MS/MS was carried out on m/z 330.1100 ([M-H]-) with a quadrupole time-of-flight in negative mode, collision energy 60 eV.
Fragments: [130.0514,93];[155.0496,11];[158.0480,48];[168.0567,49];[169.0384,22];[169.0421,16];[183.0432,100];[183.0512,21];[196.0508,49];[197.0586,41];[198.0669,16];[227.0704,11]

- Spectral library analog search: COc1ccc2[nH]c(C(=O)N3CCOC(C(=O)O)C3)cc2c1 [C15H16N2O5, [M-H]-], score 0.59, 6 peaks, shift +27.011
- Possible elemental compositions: C16H17N3O5 (+1.4 ppm), C11H20F3N3O3S (-1.4 ppm), C15H18N5O2P (-7.7 ppm), C10H22ClN3O7 (+8.0 ppm), C16H18ClN5O (-8.2 ppm); 56 CHNOPSFCl formulas within 10 ppm
- State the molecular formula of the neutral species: C16H17N3O5
- Which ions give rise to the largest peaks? 169.0421 C10H5N2O-; 168.0567 C10H6N3-; 158.0480 C6H8NO4-; 130.0514 C5H8NO3-
- Fragment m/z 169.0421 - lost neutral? C6H11NO4
- Proposed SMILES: C1CN(C(=O)c2c[nH]nc2-c2ccc(OC)cc2)CC(C(=O)O)O1
